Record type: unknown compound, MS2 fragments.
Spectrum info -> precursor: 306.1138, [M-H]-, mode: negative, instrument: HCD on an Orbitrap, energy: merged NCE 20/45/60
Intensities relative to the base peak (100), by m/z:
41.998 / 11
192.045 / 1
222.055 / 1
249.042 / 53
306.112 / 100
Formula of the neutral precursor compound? C19H17NO3. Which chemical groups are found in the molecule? amide, ketone, benzene ring. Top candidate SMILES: CC(C)(C)C(=O)Nc1ccc2c(c1)C(=O)C(=O)c1ccccc1-2.
